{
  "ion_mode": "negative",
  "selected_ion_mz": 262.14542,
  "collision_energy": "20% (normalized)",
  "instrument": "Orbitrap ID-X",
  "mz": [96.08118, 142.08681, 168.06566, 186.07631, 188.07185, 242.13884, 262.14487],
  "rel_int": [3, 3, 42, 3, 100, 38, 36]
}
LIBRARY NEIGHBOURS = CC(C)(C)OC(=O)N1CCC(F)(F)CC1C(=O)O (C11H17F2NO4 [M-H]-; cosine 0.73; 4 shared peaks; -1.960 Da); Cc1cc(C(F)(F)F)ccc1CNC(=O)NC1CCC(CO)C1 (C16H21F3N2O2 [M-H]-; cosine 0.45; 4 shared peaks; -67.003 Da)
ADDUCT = [M-H]-
CANDIDATE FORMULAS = C8H21N7OS (-0.5 ppm), C15H21NO3 (+2.1 ppm), C12H22FNO4 (-2.2 ppm), C13H23F2NS (+2.9 ppm)
FORMULA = C12H22FNO4
SMILES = CN(C(=O)OC(C)(C)C)C(CC(C)(C)F)C(=O)O
